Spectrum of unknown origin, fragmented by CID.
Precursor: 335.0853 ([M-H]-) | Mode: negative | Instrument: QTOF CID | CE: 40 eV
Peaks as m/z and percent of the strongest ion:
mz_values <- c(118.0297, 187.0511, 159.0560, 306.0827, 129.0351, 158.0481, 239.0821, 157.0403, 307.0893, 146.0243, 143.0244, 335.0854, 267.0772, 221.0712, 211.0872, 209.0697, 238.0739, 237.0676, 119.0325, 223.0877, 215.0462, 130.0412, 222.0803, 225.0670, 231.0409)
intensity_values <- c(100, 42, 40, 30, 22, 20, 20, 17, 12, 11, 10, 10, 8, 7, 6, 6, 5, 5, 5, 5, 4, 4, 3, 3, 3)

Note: [M-H]- assumed; M = 335.0853 + 1.0073 = 336.0926 Da.
Formula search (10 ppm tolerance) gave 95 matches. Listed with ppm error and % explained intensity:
C9H14F2N8O2S -0.8 ppm, 100%
C16H14F2N2O4 +1.2 ppm, 100%
C12H13FN8OS +2.6 ppm, 100%
Tie-break: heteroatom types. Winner C16H14F2N2O4 (+1.2 ppm, RDBE 10); runner-up C9H14F2N8O2S needs more element kinds.
Assigned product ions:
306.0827 C15H12F2N2O3-, loss of CHO
267.0772 C15H11N2O3-, loss of CH2F2O
239.0821 C14H11N2O2-, loss of C2H2F2O2
221.0712 C14H9N2O-, loss of C2H4F2O3
187.0511 C10H7N2O2-, loss of C6H6F2O2
159.0560 C9H7N2O-, loss of C7H6F2O3
157.0403 C9H5N2O-, loss of C7H8F2O3
146.0243 C8H4NO2-, loss of C8H9F2NO2
143.0244 C8H3N2O-, loss of C8H10F2O3
Bond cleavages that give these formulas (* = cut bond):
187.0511 *c1cc(-c2ccc3c(c2)OCO3)n[nH]1
Our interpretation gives (3,3-difluorocyclobutyl)methyl 3-(1,3-dioxaindan-5-yl)-1H-pyrazole-5-carboxylate (C16H14F2N2O4): O=C(OCC1CC(F)(F)C1)c1cc(-c2ccc3c(c2)OCO3)n[nH]1
